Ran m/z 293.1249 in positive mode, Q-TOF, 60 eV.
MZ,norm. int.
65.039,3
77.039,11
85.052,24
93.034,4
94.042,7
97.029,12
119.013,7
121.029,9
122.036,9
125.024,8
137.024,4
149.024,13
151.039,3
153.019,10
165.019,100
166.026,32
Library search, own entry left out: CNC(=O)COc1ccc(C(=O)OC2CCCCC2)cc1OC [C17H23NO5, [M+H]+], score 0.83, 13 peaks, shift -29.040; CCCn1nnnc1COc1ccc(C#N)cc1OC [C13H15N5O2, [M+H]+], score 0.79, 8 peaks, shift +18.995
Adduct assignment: [M+H]+
Neutral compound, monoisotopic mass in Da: 292.1172
What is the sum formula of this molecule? C13H16N4O4
Any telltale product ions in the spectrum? 77.039 = phenyl
Substructures: carboxylic acid, methoxy, benzene ring
Write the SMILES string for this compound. CCCn1nnnc1COc1ccc(C(=O)O)cc1OC
